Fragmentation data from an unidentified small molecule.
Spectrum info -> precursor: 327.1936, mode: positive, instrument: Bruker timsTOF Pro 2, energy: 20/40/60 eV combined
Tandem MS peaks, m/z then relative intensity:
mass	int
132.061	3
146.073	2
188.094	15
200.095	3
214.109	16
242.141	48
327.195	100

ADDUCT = [M+H]+
FORMULA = C17H22N6O
SMILES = Cc1ccn(-c2ccc(N3CCCC(N4CCCC4=O)C3)nn2)n1
